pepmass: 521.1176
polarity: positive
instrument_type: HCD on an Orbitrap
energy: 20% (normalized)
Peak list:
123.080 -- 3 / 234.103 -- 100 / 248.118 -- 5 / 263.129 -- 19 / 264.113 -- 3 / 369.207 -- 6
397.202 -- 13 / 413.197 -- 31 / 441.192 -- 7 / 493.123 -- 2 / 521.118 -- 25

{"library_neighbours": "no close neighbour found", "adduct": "[M+H]+", "formula": "C26H25BrN4O3", "precursor_ion": "C26H26BrN4O3+", "fragments": "413.197 C25H25N4O2+, 263.129 C16H15N4+, 234.103 C15H12N3+", "class": "Amino acids, peptides, and analogues", "smiles": "O=C(O)C(Cc1ccc(Nc2nccc3ccncc23)cc1)NC1=C(Br)C(=O)C12CCCCC2", "name": "Zaurategrast"}
